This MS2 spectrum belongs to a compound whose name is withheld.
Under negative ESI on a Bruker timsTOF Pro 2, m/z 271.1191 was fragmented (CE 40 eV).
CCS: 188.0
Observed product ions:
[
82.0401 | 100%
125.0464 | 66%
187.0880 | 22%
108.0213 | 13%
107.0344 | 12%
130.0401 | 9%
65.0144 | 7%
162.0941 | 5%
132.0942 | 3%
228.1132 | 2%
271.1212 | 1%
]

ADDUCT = [M-H]-
PRECURSOR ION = C14H15N4O2-
FORMULA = C14H16N4O2
SMILES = CC(CC(=O)Nc1cc(C(N)=O)n[nH]1)c1ccccc1
